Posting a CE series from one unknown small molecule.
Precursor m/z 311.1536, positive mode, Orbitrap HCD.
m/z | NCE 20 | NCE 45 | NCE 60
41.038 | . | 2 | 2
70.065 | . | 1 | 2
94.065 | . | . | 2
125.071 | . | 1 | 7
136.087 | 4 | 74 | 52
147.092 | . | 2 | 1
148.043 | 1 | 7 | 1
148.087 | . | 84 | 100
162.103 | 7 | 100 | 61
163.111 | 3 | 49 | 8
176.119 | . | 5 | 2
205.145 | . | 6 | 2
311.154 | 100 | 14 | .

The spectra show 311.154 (C14H23N4O2S+) as the strongest signal at low energy, with 148.087 (C8H10N3+) taking its place at high energy.
{"adduct": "[M+H]+", "fragments": "163.111 C9H13N3+, 162.103 C9H12N3+, 148.087 C8H10N3+, 136.087 C7H10N3+", "formula": "C14H22N4O2S", "smiles": "C1C(CN(C)S(=O)(=O)C2CC2)CN1c1nc(C)cc(C)n1"}
